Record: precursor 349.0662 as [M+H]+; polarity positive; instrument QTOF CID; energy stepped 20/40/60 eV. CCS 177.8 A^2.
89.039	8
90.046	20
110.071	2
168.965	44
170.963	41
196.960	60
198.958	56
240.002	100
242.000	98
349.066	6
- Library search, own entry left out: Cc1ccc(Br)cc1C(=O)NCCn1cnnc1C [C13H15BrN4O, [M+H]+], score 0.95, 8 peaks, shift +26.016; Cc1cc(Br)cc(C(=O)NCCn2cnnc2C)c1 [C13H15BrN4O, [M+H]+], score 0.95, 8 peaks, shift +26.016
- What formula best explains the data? C15H17BrN4O
- What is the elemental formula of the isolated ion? C15H18BrN4O+
- Exercise: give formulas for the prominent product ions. 240.002 C10H11BrNO+; 196.960 C8H6BrO+; 168.965 C7H6Br+; 90.046 C7H6+; 89.039 C7H5+
- What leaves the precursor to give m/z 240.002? C5H7N3
- Tentative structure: Cc1cc(Br)cc(C(=O)NCCn2cnnc2C2CC2)c1
